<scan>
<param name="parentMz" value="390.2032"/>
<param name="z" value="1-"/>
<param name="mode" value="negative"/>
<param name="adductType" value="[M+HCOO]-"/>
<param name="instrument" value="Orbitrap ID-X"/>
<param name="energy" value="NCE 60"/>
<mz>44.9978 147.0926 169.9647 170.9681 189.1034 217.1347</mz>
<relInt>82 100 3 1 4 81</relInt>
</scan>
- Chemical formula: C19H27N3O3
- Present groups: amide; urea; benzene ring
- Best-matching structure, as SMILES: C1CCN(C(=O)C(C)C)c2cc(NC(=O)NCC3CCCO3)ccc21
